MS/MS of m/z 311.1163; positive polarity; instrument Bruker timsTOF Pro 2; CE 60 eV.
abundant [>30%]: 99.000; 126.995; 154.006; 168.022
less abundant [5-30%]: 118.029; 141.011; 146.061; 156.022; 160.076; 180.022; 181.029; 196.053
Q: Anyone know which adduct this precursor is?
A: [M+H]+
Q: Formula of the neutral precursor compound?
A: C15H19ClN2O3
Q: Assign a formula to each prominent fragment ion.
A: 196.053 C10H11ClNO+, 180.022 C9H7ClNO+, 168.022 C8H7ClNO+, 160.076 C10H10NO+, 154.006 C7H5ClNO+, 141.011 C7H6ClO+, 126.995 C6H4ClO+, 99.000 C5H4Cl+
Q: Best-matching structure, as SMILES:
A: Clc1cccc2c1OC(C)CN2CC(=O)N1CCOCC1
